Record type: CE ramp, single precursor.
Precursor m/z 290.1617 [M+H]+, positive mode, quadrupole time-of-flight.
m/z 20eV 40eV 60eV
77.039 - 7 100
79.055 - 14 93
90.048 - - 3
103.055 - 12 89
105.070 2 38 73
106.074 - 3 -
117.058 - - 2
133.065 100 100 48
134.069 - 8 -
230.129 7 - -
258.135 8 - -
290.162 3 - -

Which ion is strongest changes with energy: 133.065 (C9H9O+) at the low end, 77.039 (C6H5+) at the high end.
{"formula": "C14H19N5O2", "smiles": "CCc1ccc(C(=O)NC(C)(COC)c2nn[nH]n2)cc1"}
